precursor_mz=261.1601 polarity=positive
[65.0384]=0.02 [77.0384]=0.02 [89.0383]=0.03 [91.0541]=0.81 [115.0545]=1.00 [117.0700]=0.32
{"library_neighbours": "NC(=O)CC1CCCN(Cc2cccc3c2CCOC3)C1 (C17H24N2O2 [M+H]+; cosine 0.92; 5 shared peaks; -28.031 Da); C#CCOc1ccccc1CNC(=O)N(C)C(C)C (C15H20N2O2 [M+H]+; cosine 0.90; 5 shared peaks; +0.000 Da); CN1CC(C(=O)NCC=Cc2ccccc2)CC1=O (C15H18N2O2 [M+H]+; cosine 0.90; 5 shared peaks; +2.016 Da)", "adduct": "[M+H]+", "formula": "C15H20N2O2", "fragments": "117.0700 C9H9+; 115.0545 C9H7+; 91.0541 C7H7+", "groups": "amide; alcohol; tertiary amine; benzene ring; piperidine", "name": "3-hydroxy-1-(3-phenylprop-2-en-1-yl)piperidine-3-carboxamide", "smiles": "NC(=O)C1(O)CCCN(CC=Cc2ccccc2)C1", "instrument": "Bruker timsTOF Pro 2", "collision_energy": "60 eV", "ccs": "164.9"}
